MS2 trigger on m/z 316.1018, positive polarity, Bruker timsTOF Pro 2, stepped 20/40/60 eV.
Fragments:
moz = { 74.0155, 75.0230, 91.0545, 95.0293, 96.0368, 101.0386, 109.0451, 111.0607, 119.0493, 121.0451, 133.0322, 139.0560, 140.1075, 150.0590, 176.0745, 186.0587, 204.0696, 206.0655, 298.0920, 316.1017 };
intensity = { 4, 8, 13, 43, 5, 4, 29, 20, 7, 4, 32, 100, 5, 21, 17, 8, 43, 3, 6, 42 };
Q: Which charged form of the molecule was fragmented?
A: [M+H]+
Q: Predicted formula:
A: C14H18FNO4S
Q: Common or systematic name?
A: N-[(1,1-dioxo-1lambda6-thiolan-3-yl)methyl]-2-(3-fluorophenoxy)propanamide
Q: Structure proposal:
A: CC(Oc1cccc(F)c1)C(=O)NCC1CCS(=O)(=O)C1
